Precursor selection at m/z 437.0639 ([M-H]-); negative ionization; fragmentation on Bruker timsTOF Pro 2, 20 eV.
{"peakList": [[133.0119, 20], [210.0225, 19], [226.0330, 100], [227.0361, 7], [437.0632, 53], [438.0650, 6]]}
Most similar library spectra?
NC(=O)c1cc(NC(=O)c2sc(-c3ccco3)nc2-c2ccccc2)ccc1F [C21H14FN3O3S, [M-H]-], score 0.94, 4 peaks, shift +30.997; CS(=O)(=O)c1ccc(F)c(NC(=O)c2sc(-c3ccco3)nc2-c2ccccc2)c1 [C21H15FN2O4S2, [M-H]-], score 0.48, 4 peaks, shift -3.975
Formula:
C22H18N2O4S2
Can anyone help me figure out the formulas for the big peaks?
226.0330 C13H8NOS-; 210.0225 C9H8NO3S-
Annotated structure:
Cc1ccc(S(C)(=O)=O)cc1NC(=O)c1sc(-c2ccco2)nc1-c1ccccc1
Molecule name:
2-(furan-2-yl)-N-(5-methanesulfonyl-2-methylphenyl)-4-phenyl-1,3-thiazole-5-carboxamide
